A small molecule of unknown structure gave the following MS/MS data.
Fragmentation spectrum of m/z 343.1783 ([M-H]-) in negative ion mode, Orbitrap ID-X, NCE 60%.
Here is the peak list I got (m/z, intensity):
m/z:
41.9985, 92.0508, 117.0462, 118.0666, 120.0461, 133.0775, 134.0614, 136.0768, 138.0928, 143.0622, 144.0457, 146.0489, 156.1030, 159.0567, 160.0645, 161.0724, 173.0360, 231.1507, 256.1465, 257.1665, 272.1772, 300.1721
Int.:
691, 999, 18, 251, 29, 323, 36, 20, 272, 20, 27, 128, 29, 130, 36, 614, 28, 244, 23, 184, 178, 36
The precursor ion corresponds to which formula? C18H23N4O3-. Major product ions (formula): 161.0724 C9H9N2O-, 138.0928 C8H12NO-, 133.0775 C8H9N2-, 92.0508 C6H6N-, 41.9985 CNO-. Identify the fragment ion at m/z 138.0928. C8H12NO-. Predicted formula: C18H24N4O3. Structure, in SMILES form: c1ccc(NC(=O)CCC2CCNCC2)cc1C1(C)NC(=O)NC1=O.
